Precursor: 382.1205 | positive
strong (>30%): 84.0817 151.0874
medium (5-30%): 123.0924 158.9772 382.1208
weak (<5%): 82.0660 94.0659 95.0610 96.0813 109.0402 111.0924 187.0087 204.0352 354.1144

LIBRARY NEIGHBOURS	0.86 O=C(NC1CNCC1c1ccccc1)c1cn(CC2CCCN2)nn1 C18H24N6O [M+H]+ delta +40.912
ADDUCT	[M+H]+
FORMULA	C17H21Cl2N5O
FRAGMENTS	158.9772 C7H5Cl2+, 84.0817 C5H10N+, 82.0660 C5H8N+
RDBE	9
GROUPS	amide; secondary amine; benzene ring; pyrrolidine; aryl chloride
SMILES	CC(Cc1c(Cl)cccc1Cl)NC(=O)c1cn(CC2CCCN2)nn1
INSTRUMENT	Bruker timsTOF Pro 2
COLLISION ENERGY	stepped 20/40/60 eV
CCS	196.2
